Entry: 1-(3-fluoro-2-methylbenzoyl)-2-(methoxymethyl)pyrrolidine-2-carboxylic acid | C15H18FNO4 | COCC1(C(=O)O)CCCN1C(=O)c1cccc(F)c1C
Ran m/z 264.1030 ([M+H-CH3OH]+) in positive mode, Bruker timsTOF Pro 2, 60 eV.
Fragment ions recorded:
109.045 999 C7H6F+
83.029 403
137.040 56 C8H6FO+
89.038 46 C7H5+
135.046 21
121.047 20 C8H6F+
CCS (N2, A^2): 152.4
